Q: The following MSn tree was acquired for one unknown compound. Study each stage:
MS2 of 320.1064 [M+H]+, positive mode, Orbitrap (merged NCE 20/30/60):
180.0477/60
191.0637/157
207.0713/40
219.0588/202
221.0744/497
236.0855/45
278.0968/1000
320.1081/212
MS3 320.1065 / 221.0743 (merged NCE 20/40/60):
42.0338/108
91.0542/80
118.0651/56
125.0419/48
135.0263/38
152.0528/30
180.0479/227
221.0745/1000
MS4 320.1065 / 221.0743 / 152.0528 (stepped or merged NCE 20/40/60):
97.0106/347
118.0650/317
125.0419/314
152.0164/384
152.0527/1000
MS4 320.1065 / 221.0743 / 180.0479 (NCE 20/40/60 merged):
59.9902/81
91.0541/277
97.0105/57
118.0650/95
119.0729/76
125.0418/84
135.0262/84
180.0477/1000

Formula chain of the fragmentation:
C15H18N3O3S+, minus C4H5NO2 gives C11H13N2OS+, minus C2H3N gives C9H10NOS+
Formula	C15H17N3O3S
Smiles	CC(=O)N(C(C)=O)n1c(C)nc2sc3c(c2c1=O)CCCC3
